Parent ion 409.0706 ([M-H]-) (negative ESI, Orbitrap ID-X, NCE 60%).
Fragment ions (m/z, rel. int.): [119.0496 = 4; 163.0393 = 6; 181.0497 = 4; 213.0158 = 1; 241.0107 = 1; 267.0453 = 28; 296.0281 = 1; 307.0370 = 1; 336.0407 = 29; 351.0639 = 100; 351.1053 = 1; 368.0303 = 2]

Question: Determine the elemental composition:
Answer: C20H14F4O5
Question: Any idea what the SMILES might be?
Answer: CCc1cc2c(=O)c(-c3ccc(F)cc3)c(C(F)(F)F)oc2cc1OCC(=O)O
